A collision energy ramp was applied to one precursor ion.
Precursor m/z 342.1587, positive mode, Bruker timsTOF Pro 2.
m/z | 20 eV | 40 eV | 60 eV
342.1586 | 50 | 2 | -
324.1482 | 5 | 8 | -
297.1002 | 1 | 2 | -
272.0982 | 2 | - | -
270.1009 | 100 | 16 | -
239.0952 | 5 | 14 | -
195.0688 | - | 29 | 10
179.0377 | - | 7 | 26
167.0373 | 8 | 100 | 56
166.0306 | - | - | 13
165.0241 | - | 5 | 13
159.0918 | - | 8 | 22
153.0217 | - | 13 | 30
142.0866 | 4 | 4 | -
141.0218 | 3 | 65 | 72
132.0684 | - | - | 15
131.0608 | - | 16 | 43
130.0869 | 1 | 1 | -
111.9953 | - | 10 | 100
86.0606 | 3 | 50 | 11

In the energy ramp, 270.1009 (C12H17ClN3O2+) starts as the base peak and 111.9953 (C5H3ClN+) ends as it.
adduct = [M+H]+
fragments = 270.1009 C12H17ClN3O2+, 239.0952 C12H16ClN2O+, 195.0688 C10H12ClN2+, 179.0377 C9H8ClN2+, 167.0373 C8H8ClN2+, 159.0918 C10H11N2+, 153.0217 C7H6ClN2+, 141.0218 C6H6ClN2+
formula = C16H24ClN3O3
smiles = CN(C)C(=O)COCC1CN(c2ncccc2Cl)CC(C)(C)O1
